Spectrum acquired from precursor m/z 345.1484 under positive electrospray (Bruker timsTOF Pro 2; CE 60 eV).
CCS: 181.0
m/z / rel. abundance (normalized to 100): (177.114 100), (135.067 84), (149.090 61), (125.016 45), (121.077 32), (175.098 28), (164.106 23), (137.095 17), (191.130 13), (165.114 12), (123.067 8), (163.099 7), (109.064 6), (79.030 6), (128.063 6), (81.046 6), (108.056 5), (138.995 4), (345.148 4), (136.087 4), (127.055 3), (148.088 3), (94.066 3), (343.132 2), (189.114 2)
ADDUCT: [M+H]+
FORMULA: C18H21ClN4O
SMILES: OC1CCN(c2cc(N3CCCC3)ncn2)C1c1ccc(Cl)cc1
